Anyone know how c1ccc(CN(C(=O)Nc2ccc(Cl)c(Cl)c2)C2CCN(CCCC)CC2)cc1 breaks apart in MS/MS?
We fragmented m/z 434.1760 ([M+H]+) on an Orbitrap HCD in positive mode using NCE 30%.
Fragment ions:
98.096/3% C6H12N+|140.143/100% C9H18N+|247.217/58% C16H27N2+.
